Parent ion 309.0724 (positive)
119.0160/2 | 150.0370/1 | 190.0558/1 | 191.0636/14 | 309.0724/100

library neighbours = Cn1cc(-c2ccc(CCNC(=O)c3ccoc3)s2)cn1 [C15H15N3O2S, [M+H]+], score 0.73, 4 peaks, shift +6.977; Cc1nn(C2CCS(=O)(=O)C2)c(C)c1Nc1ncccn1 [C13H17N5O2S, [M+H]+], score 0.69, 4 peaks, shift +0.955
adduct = [M+H]+
formula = C14H16N2O2S2
smiles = CN(c1nc(-c2ccccc2)cs1)C1CCS(=O)(=O)C1
instrument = Orbitrap ID-X
collision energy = NCE 20%
